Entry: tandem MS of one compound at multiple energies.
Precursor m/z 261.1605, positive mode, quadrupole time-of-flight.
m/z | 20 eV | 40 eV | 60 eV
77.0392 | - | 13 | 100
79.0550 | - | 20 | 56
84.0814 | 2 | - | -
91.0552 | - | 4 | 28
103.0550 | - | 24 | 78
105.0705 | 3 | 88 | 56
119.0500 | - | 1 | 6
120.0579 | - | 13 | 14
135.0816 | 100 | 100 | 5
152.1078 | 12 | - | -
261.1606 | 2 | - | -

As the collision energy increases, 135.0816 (C9H11O+) gives way to 77.0392 (C6H5+) as the dominant ion.
Q: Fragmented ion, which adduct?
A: [M+H]+
Q: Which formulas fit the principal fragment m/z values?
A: 152.1078 C9H14NO+, 135.0816 C9H11O+, 120.0579 C8H8O+, 105.0705 C8H9+, 103.0550 C8H7+, 91.0552 C7H7+, 79.0550 C6H7+, 77.0392 C6H5+
Q: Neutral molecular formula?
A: C15H20N2O2
Q: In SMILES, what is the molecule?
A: C#CC(CC)NC(=O)NCCc1ccccc1OC
Q: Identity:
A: 1-[2-(2-methoxyphenyl)ethyl]-3-(pent-1-yn-3-yl)urea
